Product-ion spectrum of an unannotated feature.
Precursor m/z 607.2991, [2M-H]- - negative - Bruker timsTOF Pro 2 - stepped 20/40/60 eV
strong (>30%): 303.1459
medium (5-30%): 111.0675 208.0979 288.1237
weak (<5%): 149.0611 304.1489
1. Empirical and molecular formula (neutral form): C15H20N4O3
2. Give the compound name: 3-(3,4-dimethoxyphenyl)-N-[(5-methyl-1H-1,2,4-triazol-3-yl)methyl]propanamide
3. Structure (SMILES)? COc1ccc(CCC(=O)NCc2n[nH]c(C)n2)cc1OC
